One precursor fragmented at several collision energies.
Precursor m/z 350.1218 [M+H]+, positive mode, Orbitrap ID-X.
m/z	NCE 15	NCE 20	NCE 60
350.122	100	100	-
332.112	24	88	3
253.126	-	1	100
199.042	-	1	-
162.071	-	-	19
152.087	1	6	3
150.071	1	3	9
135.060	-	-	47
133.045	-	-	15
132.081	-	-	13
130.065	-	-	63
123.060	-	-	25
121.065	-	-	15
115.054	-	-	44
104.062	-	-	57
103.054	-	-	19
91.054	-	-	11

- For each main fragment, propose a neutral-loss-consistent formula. 332.112 C18H19FNO2S+; 162.071 C10H9FN+; 135.060 C9H8F+; 133.045 C9H6F+; 132.081 C9H10N+; 130.065 C9H8N+; 123.060 C8H8F+; 121.065 C8H9O+
- Formula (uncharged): C18H20FNO3S
- Suggested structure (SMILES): CS(=O)(=O)c1ccc(C(O)CN2CCc3ccc(F)cc3C2)cc1
